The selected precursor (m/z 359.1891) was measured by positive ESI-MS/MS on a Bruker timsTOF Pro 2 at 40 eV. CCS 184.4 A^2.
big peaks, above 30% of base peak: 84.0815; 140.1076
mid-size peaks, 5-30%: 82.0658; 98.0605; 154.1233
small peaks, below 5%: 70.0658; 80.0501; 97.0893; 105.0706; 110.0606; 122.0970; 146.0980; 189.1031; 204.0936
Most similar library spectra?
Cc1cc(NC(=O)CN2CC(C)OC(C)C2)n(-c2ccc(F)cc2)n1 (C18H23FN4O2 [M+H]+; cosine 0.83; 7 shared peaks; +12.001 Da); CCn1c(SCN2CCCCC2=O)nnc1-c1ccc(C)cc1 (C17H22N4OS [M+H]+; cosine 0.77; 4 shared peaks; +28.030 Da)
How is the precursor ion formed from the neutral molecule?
[M+H]+
neutral_monoisotopic_mass:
358.1805
Which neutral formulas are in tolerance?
C20H27N2O2P (+2.3 ppm), C19H23FN4O2 (+3.7 ppm), C24H23FN2 (-7.5 ppm), C15H26N4O6 (-9.5 ppm); 58 CHNOPSFCl formulas within 10 ppm
From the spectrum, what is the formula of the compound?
C19H23FN4O2
Any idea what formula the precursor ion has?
C19H24FN4O2+
What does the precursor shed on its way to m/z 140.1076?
C11H10FN3O
Number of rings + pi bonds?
10
Which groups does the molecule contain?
amide, tertiary amine, benzene ring, pyrrolidine, pyrazole, aryl fluoride
Assigned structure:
C=CCOC1CCN(CC(=O)Nc2cc(C)nn2-c2ccccc2F)C1
Best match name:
N-[1-(2-fluorophenyl)-3-methyl-1H-pyrazol-5-yl]-2-[3-(prop-2-en-1-yloxy)pyrrolidin-1-yl]acetamide
